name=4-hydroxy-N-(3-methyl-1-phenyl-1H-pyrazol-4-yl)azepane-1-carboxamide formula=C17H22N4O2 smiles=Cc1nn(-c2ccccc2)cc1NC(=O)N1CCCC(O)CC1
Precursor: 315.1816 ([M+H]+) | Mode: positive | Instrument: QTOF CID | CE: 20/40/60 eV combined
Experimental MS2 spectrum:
97.040 34
98.097 77
104.050 38
116.108 71
130.066 95
131.063 60
145.077 35
157.077 150
172.088 49
200.083 999
297.172 38
315.182 764
CCS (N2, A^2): 182.6
